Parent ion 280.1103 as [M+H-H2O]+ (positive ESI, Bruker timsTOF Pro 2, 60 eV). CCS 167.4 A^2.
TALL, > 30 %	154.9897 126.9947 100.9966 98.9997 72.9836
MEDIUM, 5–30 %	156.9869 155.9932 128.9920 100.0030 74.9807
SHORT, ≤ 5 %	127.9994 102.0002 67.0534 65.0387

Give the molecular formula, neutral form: C15H20ClNO3
Top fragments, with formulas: 154.9897 C7H4ClO2+, 126.9947 C6H4ClO+, 98.9997 C5H4Cl+
DBE: 6
What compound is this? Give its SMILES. CC(C)Oc1ccc(C(=O)NC2CC(C)(O)C2)c(Cl)c1
Compound: 2-chloro-4-(propan-2-yloxy)-N-[(1r,3s)-3-hydroxy-3-methylcyclobutyl]benzamide
